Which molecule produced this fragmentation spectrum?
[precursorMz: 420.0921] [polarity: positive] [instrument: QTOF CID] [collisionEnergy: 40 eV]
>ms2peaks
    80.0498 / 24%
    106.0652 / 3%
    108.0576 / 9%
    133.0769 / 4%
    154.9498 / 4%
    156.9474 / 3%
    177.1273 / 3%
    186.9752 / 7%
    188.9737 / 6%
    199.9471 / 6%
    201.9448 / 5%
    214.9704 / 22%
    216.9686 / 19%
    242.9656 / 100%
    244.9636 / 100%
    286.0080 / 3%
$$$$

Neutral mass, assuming [M+H]+: 420.0921 - 1.0073 = 419.0848 Da.
Allowing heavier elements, C19H22BrN3O3 fits at +0.9 ppm (RDBE 10).
Assign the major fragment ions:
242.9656 C9H8BrO3+, loss of C10H15N3
214.9704 C8H8BrO2+, loss of C11H15N3O
186.9752 C7H8BrO+, loss of C12H15N3O2
154.9498 C6H4Br+, loss of C13H19N3O3
133.0769 C8H9N2+, loss of C11H14BrNO3
80.0498 C5H6N+, loss of C14H17BrN2O3
Portions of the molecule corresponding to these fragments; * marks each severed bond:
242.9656 *C(=O)c1cc(OC)c(Br)c(OC)c1
214.9704 *c1cc(OC)c(Br)c(OC)c1
80.0498 *c1ccncc1
Conclusion: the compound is COc1cc(C(=O)N2CCN(Cc3ccncc3)CC2)cc(OC)c1Br, formula C19H22BrN3O3.
